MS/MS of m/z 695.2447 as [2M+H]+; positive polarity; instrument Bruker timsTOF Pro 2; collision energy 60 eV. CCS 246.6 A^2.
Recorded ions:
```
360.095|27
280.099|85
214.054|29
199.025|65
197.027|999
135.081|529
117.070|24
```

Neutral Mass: 347.1191
Formula: C18H21NO4S
Fragments: 280.099 C14H18NO3S+, 197.027 C9H9O3S+, 135.081 C9H11O+
Smiles: Cc1ccc(S(C)(=O)=O)cc1C(=O)N1CCCCC1c1ccco1
Name: 2-(furan-2-yl)-1-(5-methanesulfonyl-2-methylbenzoyl)piperidine
